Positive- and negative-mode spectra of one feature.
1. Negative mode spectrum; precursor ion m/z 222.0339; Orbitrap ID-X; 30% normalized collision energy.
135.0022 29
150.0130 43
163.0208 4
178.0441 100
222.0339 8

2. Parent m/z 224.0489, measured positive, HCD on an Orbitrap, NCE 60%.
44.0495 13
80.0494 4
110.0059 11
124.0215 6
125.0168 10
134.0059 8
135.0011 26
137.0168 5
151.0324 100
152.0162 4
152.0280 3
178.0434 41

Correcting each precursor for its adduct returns 223.0412 from 222.0339 as [M-H]-, 223.0416 from 224.0489 as [M+H]+.
Formula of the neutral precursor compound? C9H9N3O2S
Main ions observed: from the [M-H]- precursor, 178.0441 C8H8N3S-, 163.0208 C7H5N3S-, 150.0130 C6H4N3S-, 135.0022 C6H3N2S-
Tentative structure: c1nc(NC(C)C(=O)O)c2ccsc2n1
